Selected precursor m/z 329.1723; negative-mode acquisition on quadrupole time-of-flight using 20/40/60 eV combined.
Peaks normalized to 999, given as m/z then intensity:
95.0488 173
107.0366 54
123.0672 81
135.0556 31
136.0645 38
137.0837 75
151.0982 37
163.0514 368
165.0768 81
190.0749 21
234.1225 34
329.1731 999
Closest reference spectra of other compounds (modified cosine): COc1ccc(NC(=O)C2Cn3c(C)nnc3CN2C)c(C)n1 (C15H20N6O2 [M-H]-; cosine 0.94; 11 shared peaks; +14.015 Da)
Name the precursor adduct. [M-H]-
neutral_monoisotopic_mass: 330.1804
Which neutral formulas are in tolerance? C11H22F4N6O (+1.4 ppm), C16H22N6O2 (-2.6 ppm), C24H23F (+3.6 ppm), C14H29F2O4P (+7.3 ppm); 34 CHNOPSFCl formulas within 10 ppm
Anyone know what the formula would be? C16H22N6O2
What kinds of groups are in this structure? amide; methoxy; tertiary amine; pyridine
SMILES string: CCc1nc(OC)ccc1NC(=O)C1Cn2c(C)nnc2CN1C
